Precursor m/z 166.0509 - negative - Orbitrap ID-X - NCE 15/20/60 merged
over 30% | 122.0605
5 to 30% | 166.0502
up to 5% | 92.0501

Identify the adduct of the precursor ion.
[M-H]-
Which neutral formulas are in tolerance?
C8H9NO3 (-0.4 ppm), C6H11F2NS (+0.9 ppm)
From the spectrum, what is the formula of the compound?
C8H9NO3
Structure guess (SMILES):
Cc1ccn(CC(=O)O)c(=O)c1
